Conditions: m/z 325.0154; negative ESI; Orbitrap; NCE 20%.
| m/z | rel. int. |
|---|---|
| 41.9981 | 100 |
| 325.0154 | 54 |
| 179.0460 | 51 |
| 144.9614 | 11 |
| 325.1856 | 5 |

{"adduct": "[M-H]-", "candidate_formulas": "C14H12Cl2N2O3 (+0.5 ppm), C10H13ClFN2O5P (-2.4 ppm), C9H12Cl2F4N2O2 (+4.5 ppm); 58 CHNOPSFCl formulas within 5 ppm", "formula": "C14H12Cl2N2O3", "fragments": "179.0460 C8H7N2O3-; 144.9614 C6H3Cl2-; 41.9981 CNO-", "name": "N-(2-{[(2,4-dichlorophenyl)carbonyl]amino}ethyl)furan-2-carboxamide", "smiles": "O=C(NCCNC(=O)c1ccc(Cl)cc1Cl)c1ccco1"}
